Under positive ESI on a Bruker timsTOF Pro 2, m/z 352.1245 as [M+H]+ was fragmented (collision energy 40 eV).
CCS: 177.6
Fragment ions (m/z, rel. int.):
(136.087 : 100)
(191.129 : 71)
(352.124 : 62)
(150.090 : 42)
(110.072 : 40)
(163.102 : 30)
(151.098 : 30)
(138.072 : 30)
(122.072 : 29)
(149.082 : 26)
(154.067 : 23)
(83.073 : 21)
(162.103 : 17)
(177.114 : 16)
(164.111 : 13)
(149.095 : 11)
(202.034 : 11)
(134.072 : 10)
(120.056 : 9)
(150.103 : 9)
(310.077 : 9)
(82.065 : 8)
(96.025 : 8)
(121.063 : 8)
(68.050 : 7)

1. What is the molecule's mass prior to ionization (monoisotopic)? 351.1165
2. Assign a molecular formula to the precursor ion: C15H19FN5O2S+
3. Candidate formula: C15H18FN5O2S
4. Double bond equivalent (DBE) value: 9
5. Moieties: sulfonamide, pyridine, piperidine, aryl fluoride
6. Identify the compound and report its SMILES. O=S(=O)(c1cncc(F)c1)N1CCCC(c2nncn2C2CC2)C1
